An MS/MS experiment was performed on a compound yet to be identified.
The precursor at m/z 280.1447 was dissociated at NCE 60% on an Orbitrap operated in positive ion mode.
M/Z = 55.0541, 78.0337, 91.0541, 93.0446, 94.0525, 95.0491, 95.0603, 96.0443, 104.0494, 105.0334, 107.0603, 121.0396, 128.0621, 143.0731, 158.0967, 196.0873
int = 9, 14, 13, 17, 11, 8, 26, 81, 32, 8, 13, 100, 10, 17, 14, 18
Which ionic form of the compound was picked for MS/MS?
[M+H]+
Elemental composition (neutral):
C17H17N3O
Enter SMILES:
CCCc1c(-c2ccccc2)[nH]n(-c2ccccn2)c1=O
